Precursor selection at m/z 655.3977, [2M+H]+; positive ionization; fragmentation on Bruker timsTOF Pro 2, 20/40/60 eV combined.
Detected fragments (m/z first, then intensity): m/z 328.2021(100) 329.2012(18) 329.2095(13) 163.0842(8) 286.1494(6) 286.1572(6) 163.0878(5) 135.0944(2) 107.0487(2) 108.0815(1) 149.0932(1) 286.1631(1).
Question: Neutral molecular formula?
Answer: C19H25N3O2
Question: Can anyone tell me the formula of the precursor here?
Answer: C38H51N6O4+
Question: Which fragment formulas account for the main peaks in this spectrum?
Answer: 328.2021 C19H26N3O2+; 163.0878 C9H11N2O+
Question: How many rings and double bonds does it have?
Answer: 9
Question: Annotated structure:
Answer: CCC(NC(=O)NCc1cccc(OC(C)C)c1)c1ccncc1
